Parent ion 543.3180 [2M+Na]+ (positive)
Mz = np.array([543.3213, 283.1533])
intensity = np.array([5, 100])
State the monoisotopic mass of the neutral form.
260.1637
From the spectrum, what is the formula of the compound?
C14H20N4O
Which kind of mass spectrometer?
Bruker timsTOF Pro 2
Which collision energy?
20 eV
CCS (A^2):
237.0
